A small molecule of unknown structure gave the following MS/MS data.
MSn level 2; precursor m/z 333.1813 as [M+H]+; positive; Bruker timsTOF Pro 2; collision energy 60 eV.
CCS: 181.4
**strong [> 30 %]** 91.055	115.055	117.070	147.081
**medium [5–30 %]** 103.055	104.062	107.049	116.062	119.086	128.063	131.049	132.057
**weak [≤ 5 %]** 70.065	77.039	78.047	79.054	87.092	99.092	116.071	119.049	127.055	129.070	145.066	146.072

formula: C18H24N2O4
groups: amide; methoxy; benzene ring; piperazine
smiles: COCC(=O)N1CCN(C(=O)C2CCc3ccc(OC)cc32)CC1
